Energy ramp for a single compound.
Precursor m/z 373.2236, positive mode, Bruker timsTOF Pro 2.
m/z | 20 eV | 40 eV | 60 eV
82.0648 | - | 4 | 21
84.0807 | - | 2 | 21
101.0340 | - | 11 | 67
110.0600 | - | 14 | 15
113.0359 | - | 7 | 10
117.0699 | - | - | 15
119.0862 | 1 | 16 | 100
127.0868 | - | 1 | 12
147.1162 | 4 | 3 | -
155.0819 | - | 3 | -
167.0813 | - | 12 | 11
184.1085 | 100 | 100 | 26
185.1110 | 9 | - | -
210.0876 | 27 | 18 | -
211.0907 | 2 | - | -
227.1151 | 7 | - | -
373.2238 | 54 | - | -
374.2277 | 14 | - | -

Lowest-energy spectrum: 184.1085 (C8H14N3O2+) on top. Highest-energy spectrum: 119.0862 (C9H11+) on top.
Q: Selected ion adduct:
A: [M+H]+
Q: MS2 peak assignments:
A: 210.0876 C9H12N3O3+, 184.1085 C8H14N3O2+, 167.0813 C8H11N2O2+, 127.0868 C6H11N2O+, 119.0862 C9H11+, 117.0699 C9H9+, 113.0359 C4H5N2O2+, 110.0600 C6H8NO+
Q: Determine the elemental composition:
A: C20H28N4O3
Q: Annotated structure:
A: Cc1cc(C)cc(CC(C)NC(=O)N2CCC(CN3C(=O)CNC3=O)C2)c1
